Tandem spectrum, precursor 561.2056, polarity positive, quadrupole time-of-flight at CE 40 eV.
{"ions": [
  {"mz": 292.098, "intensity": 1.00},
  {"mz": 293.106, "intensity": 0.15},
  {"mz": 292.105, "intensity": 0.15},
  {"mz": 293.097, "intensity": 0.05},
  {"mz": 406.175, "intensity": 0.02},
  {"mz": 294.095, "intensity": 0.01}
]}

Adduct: [2M+Na]+
Formula: C13H19NO3S
Fragments: 292.098 C13H19NNaO3S+
